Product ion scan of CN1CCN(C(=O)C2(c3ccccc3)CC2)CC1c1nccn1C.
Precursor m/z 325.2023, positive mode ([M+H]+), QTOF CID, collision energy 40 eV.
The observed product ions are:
83.061;24, 91.055;2, 97.076;5, 98.084;7, 115.055;7, 117.070;100
145.065;8, 243.150;11
